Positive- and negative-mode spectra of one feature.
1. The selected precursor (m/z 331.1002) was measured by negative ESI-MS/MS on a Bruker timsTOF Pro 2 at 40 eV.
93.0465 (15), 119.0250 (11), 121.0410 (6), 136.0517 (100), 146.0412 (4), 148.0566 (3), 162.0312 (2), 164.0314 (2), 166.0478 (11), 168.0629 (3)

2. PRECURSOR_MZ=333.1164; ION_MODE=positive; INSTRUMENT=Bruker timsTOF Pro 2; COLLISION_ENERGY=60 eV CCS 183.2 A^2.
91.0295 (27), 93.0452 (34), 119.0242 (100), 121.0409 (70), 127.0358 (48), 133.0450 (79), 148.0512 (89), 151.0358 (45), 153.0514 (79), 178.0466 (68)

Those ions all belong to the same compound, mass 332.1075 from 331.1002 as [M-H]-, 332.1091 from 333.1164 as [M+H]+.
formula: C16H14F2N4O2
fragments: from the [M+H]+ precursor, 178.0466 C10H6F2N+; 153.0514 C9H7F2+; 133.0450 C9H6F+; 127.0358 C7H5F2+; 119.0242 C6H3N2O+
smiles: NC(=O)c1ccc(NC(=O)N2CCc3c(F)cc(F)cc3C2)cn1
